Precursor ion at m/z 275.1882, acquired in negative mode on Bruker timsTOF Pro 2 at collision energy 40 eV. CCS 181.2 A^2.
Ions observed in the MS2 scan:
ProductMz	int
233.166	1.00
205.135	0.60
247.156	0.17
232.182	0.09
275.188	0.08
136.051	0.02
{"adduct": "[M-H]-", "formula": "C15H24N4O", "smiles": "Nc1nc(O)cc(C2CCN(CCCC3CCC3)C2)n1", "name": "2-amino-6-[1-(3-cyclobutylpropyl)pyrrolidin-3-yl]pyrimidin-4-ol"}
